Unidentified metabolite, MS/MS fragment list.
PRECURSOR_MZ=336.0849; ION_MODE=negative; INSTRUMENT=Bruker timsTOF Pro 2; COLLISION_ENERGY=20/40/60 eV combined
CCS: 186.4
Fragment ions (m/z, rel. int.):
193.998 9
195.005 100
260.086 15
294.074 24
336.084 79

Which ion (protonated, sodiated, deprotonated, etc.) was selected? [M-H]-
What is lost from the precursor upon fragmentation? C2H2O (ketene) to 294.074
Write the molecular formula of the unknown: C15H19N3O2S2
In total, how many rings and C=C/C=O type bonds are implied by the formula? 8
Functional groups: amide; thiophene; thiazole
SMILES: CC(=O)NC(C(=O)Nc1nc(-c2ccc(C)s2)cs1)C(C)C
